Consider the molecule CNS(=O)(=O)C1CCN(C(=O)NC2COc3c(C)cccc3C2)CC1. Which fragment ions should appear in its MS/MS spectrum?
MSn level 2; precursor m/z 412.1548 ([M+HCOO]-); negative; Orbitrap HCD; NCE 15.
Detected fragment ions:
(44.998 15), (177.070 100), (366.149 64)
